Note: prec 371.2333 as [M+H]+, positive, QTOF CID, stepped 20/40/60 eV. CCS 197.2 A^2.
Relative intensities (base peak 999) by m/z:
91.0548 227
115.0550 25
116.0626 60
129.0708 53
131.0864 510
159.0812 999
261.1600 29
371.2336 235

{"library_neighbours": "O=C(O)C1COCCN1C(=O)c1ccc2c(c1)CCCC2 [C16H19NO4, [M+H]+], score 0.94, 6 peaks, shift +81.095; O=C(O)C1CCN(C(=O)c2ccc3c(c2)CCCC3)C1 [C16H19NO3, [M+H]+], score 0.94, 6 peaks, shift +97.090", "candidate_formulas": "C13H32FN6O3P (+0.7 ppm), C22H30N2O3 (+1.0 ppm), C19H37ClF2S (-3.3 ppm), C12H31FN8O2S (-3.9 ppm), C18H36ClFO4 (-7.0 ppm); 43 CHNOPSFCl formulas within 10 ppm", "formula": "C22H30N2O3", "fragments": "159.0812 C11H11O+, 131.0864 C10H11+, 91.0548 C7H7+", "rdbe": "9", "smiles": "O=C(CCC1CCC1)NC1CN(C(=O)c2cccc3c2CCCC3)CC1O", "name": "rac-3-cyclobutyl-N-[(3R,4S)-4-hydroxy-1-(5,6,7,8-tetrahydronaphthalene-1-carbonyl)pyrrolidin-3-yl]propanamide"}
